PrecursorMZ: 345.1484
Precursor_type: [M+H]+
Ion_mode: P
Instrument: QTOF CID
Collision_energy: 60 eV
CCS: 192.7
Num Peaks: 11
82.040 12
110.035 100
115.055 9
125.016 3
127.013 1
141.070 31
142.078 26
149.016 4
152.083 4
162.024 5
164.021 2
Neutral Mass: 344.1404
Formula: C18H21ClN4O
Rdbe: 10
Groups: urea; benzene ring; pyrazole; aryl chloride
Smiles: CC(C)n1ccc(NC(=O)N2CC=C(c3cccc(Cl)c3)CC2)n1
